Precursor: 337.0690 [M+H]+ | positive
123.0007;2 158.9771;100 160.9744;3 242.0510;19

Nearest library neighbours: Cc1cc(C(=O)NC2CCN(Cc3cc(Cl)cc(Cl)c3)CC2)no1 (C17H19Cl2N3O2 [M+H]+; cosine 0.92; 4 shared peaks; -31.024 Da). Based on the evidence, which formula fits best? C14H16Cl2F2N2O. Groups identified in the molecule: amide; tertiary amine; benzene ring; piperidine; aryl chloride. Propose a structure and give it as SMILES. O=C(NC1CCN(Cc2cc(Cl)cc(Cl)c2)CC1)C(F)F. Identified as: N-{1-[(3,5-dichlorophenyl)methyl]piperidin-4-yl}-2,2-difluoroacetamide. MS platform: Bruker timsTOF Pro 2. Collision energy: 40 eV.
